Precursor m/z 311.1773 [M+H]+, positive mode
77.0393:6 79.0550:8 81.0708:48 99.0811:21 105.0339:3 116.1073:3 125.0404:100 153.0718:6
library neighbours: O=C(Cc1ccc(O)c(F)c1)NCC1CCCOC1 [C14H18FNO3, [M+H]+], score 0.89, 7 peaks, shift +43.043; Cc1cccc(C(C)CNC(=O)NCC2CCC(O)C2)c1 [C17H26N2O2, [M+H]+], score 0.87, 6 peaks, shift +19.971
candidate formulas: C16H23FN2O3 (+2.4 ppm), C14H28FO4P (-2.9 ppm), C15H28ClFO3 (-3.5 ppm), C9H20F2N8O2 (+7.4 ppm), C11H26N4O4S (+8.2 ppm); 25 CHNOPSFCl formulas within 10 ppm
formula: C16H23FN2O3
fragments: 153.0718 C9H10FO+, 125.0404 C7H6FO+, 105.0339 C7H5O+, 99.0811 C6H11O+, 81.0708 C6H9+
smiles: CCOc1ccc(CNC(=O)NC2CCCOCC2)cc1F
instrument: Bruker timsTOF Pro 2
collision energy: 40 eV
ccs: 174.1
